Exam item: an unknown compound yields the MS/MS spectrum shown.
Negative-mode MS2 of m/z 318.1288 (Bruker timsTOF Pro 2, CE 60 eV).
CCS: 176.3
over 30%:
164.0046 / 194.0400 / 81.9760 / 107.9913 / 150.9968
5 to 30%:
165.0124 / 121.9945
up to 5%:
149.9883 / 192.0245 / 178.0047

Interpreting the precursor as [M-H]- gives M = 318.1288 + 1.0073, i.e. 319.1361 Da.
Taking C16H21N3O2S from the 41 candidates at 10 ppm (+2.0 ppm error, RDBE 8).
Working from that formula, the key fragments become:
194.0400 C8H8N3OS-, loss of C8H12O
165.0124 C7H5N2OS-, loss of C9H15NO
164.0046 C7H4N2OS-, loss of C9H16NO
150.9968 C6H3N2OS-, loss of C10H17NO
121.9945 C5H2N2S-, loss of C11H18NO2
Q: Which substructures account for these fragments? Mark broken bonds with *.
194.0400 *N(C)Cc1nc2ccsc2c(=O)[nH]1
165.0124 *Cc1nc2ccsc2c(=O)[nH]1
164.0046 *Cc1nc2ccsc2c(=O)[nH]1
150.9968 *c1nc2ccsc2c(=O)[nH]1
Confirmed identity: 3-cyclopentyl-N-methyl-N-({4-oxo-3H,4H-thieno[3,2-d]pyrimidin-2-yl}methyl)propanamide, C16H21N3O2S, CN(Cc1nc2ccsc2c(=O)[nH]1)C(=O)CCC1CCCC1
